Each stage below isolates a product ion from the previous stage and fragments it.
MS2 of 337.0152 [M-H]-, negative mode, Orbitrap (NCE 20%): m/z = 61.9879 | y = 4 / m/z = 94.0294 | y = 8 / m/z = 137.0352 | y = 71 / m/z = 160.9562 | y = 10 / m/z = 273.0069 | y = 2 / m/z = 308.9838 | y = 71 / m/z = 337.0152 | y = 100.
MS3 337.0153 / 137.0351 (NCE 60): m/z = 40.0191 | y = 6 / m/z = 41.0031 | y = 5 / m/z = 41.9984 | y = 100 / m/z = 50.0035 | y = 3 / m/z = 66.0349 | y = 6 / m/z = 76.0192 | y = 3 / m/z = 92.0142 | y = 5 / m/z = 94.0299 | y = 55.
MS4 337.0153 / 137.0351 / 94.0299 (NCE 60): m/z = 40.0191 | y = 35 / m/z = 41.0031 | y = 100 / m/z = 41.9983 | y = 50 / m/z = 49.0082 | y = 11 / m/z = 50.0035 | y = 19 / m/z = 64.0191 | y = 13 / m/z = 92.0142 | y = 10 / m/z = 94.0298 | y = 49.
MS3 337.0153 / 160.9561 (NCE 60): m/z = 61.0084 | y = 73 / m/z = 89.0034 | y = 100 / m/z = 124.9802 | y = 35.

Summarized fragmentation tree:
C15H11Cl2N2O3-, minus C9H6Cl2O gives C6H5N2O2-, minus CHNO gives C5H4NO-
C15H11Cl2N2O3-, minus C9H8N2O2 gives C6H3Cl2O-
{"formula": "C15H12Cl2N2O3", "smiles": "O=C(NC1CCOc2c1ccc(Cl)c2Cl)c1cccc(=O)[nH]1"}
